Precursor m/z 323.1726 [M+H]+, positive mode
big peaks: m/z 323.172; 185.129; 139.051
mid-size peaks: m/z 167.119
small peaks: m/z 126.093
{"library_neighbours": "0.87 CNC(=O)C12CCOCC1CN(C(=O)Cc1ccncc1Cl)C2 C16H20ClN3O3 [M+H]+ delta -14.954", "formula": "C15H22N4O4", "fragments": "185.129 C9H17N2O2+; 167.119 C9H15N2O+; 139.051 C6H7N2O2+", "smiles": "CNC(=O)C12CCOCC1CN(C(=O)CCc1nc(C)no1)C2", "name": "(3aR,7aR)-N-methyl-2-[3-(3-methyl-1,2,4-oxadiazol-5-yl)propanoyl]-octahydropyrano[3,4-c]pyrrole-7a-carboxamide", "instrument": "Bruker timsTOF Pro 2", "collision_energy": "20 eV"}
